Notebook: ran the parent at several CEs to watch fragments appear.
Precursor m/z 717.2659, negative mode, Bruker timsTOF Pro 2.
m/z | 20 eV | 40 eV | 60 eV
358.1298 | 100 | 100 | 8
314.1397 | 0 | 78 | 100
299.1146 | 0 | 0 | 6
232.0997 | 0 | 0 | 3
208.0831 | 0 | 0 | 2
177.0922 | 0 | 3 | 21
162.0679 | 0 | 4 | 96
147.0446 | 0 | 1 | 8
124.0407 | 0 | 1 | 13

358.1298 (C19H20NO6-) is most intense at low collision energy but is overtaken by 314.1397 (C18H20NO4-) at high collision energy.
1. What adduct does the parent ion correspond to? [2M-H]-
2. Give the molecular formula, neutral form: C19H21NO6
3. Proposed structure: COc1cc2c(cc1OC)C(CC(=O)O)N(C(=O)c1ccoc1C)CC2
